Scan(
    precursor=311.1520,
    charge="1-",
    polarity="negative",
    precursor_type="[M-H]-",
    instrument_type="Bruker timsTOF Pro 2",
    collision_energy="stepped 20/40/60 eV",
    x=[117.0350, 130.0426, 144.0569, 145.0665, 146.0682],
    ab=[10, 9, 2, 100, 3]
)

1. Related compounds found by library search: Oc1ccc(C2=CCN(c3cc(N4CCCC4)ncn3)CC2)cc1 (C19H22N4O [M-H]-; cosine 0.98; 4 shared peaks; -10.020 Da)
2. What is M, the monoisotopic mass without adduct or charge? 312.1586
3. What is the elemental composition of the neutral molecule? C17H20N4O2
4. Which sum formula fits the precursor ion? C17H19N4O2-
5. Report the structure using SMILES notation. c1cc(C2=CCN(C(=O)NCCn3ccnc3)CC2)ccc1O
